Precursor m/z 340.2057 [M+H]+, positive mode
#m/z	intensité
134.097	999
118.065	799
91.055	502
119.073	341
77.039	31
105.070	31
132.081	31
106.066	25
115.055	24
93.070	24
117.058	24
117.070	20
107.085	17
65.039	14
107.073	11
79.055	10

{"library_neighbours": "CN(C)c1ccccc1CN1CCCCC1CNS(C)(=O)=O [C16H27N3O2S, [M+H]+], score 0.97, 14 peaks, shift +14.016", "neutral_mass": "339.1980", "formula": "C17H29N3O2S", "fragments": "134.097 C9H12N+; 132.081 C9H10N+; 119.073 C8H9N+; 118.065 C8H8N+; 105.070 C8H9+; 91.055 C7H7+; 77.039 C6H5+", "diagnostic_ions": "91.055 = benzyl/tropylium; 77.039 = phenyl", "smiles": "CCCS(=O)(=O)NC1CCN(Cc2ccccc2N(C)C)CC1", "instrument": "Bruker timsTOF Pro 2", "collision_energy": "60 eV", "ccs": "181.6"}
